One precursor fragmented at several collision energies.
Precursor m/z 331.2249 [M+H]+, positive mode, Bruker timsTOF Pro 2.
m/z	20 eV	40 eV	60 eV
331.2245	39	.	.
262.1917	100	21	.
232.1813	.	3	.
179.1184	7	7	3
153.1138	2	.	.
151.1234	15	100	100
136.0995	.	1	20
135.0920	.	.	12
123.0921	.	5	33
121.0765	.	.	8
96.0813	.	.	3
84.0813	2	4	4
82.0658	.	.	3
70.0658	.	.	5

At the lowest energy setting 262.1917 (C15H24N3O+) is the base peak; at the highest, 151.1234 (C9H15N2+) is.
- Main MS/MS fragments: 262.1917 C15H24N3O+, 151.1234 C9H15N2+, 136.0995 C8H12N2+, 135.0920 C8H11N2+, 123.0921 C7H11N2+
- Empirical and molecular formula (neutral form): C17H26N6O
- Molecular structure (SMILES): n1ccn(CC2CCCN2C(=O)Cc2c(CC)nn(C)c2CC)n1
